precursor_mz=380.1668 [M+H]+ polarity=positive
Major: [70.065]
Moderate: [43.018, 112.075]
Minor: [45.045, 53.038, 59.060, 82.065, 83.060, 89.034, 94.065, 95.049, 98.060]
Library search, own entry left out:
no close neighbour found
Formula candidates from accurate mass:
C12H25ClF3N5O3 (-0.7 ppm), C16H28ClFN3O2P (+0.9 ppm), C14H25N3O9 (+1.2 ppm), C16H25N7S2 (-4.6 ppm); 39 CHNOPSFCl formulas within 5 ppm
Provide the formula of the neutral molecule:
C14H25N3O9
Give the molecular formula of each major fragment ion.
112.075 C6H10NO+, 70.065 C4H8N+, 59.060 C2H7N2+, 53.038 C4H5+, 43.018 C2H3O+
How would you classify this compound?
Organooxygen compounds / Carbohydrates and carbohydrate conjugates
Name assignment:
Kasuminl
Assigned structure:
CC1OC(OC2C(O)C(O)C(O)C(O)C2O)C(N)CC1N=C(N)C(=O)O
Most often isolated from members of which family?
Streptomycetaceae
Instrument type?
Orbitrap ID-X
CE:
60% (normalized)
